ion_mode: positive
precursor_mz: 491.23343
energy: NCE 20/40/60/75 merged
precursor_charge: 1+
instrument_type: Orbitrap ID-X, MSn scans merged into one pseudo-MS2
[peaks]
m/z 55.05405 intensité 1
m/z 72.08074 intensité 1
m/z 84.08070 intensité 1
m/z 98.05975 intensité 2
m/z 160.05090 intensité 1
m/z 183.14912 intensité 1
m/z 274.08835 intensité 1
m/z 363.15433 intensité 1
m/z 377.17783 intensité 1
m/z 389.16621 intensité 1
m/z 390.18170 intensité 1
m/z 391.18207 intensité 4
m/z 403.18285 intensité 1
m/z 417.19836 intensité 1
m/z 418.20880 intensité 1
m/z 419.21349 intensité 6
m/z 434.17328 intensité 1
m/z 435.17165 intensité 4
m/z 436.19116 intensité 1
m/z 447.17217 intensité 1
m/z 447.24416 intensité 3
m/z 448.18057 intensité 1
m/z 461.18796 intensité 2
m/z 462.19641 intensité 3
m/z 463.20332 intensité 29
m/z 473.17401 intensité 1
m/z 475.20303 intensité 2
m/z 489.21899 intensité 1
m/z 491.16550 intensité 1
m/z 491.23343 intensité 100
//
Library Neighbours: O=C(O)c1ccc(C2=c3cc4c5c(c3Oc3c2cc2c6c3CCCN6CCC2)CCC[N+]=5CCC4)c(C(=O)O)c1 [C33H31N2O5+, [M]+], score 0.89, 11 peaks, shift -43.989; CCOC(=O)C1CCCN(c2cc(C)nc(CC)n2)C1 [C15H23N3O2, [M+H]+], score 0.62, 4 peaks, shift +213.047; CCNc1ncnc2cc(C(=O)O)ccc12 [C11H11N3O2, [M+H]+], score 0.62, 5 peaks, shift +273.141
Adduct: [M]+
Formula: C32H31N2O3+
Fragments: 463.20332 C30H27N2O3+, 435.17165 C28H23N2O3+, 419.21349 C29H27N2O+, 391.18207 C27H23N2O+
Neutral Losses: C2H4 (ethylene) to 463.20332
Smiles: O=C(O)c1ccccc1C1=c2cc3c4c(c2Oc2c1cc1c5c2CCCN5CCC1)CCC[N+]=4CCC3
